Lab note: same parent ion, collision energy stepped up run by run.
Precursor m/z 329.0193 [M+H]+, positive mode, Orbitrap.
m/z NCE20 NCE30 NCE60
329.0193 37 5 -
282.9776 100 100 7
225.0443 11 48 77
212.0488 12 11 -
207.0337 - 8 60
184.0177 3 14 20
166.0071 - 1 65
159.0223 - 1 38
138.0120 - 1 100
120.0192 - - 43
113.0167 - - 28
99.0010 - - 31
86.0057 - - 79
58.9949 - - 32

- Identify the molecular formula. C11H12N4O2S3
- Best-matching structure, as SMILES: CCOC(=O)c1cnc(SC)nc1Sc1nnc(C)s1
